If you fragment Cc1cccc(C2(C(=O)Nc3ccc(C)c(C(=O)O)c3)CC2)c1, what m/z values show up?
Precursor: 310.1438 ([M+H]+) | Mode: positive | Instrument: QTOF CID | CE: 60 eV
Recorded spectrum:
strong (>30%): 91.054 [C7H7+] 115.054 [C9H7+] 116.062 [C9H8+]
medium (5-30%): 77.038 [C6H5+] 79.054 [C6H7+] 103.054 [C8H7+] 104.050 [C7H6N+] 105.070 [C8H9+] 128.062 [C10H8+] 129.070 [C10H9+] 131.086 [C10H11+] 132.045 [C8H6NO+]
Collision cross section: 180.4
